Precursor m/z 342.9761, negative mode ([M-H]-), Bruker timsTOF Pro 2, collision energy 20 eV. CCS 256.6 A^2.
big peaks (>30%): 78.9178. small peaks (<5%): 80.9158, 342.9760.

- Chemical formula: C12H13BrN2O3S
- Interpreted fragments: 78.9178 Br-
- Any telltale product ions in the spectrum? 78.9178 = bromide
- Connectivity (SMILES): C#CCCCC(=O)Nc1nc(C(=O)OCC)c(Br)s1
- Annotated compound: ethyl 5-bromo-2-(hex-5-ynamido)-1,3-thiazole-4-carboxylate
